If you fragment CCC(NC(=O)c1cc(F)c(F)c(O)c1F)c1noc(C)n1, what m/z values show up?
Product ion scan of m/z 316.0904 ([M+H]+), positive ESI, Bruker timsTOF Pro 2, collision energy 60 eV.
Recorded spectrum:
# big peaks [30-100%]
119.011 / 175.001
# mid-size peaks [5-30%]
68.995 / 147.006
# small peaks [0-5%]
75.004 / 92.995 / 99.004
